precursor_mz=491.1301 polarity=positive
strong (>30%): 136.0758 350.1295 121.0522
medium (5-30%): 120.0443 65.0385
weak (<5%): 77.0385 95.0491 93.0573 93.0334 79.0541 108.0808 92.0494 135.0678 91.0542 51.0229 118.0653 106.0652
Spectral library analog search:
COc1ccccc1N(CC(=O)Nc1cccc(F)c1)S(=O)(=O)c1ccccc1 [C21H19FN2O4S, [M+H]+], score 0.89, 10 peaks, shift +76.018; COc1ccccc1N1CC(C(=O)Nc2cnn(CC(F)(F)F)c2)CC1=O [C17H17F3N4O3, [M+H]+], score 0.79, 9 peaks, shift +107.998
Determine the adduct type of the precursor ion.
[M+H]+
Neutral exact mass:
490.1232
Neutral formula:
C23H26N2O6S2
Which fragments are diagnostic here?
77.0385 = phenyl
Deduced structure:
COc1ccccc1N(CC(O)CN(c1ccccc1)S(C)(=O)=O)S(=O)(=O)c1ccccc1
Which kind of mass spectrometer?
Orbitrap ID-X, MSn scans merged into one pseudo-MS2
Energy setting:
NCE 15/20/40/60 merged
